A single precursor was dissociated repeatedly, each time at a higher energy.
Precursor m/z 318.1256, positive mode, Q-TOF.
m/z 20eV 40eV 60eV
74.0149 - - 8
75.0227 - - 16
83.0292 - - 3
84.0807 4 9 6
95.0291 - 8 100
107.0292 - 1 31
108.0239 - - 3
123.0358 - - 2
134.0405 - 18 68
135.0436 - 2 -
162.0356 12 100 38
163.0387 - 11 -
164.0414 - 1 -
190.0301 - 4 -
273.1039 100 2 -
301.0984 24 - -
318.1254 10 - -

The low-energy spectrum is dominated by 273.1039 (C15H14FN2O2+), the high-energy spectrum by 95.0291 (C6H4F+).
Adduct: [M+H]+
Fragments: 301.0984 C16H14FN2O3+; 273.1039 C15H14FN2O2+; 162.0356 C9H5FNO+; 134.0405 C8H5FN+; 95.0291 C6H4F+; 75.0227 C6H3+
Formula: C16H16FN3O3
Smiles: NC(=O)C1CCN(C(=O)c2cc(-c3cccc(F)c3)no2)CC1
